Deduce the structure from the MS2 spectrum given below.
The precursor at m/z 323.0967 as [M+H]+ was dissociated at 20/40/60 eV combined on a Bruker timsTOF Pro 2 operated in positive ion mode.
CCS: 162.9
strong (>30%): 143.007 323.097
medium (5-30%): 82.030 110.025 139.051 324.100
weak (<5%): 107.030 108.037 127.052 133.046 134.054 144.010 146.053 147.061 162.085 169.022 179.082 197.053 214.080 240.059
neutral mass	322.0884
formula	C16H16ClFN2O2
smiles	Cc1cc(C(=O)N2CCCC2Cc2c(F)cccc2Cl)on1
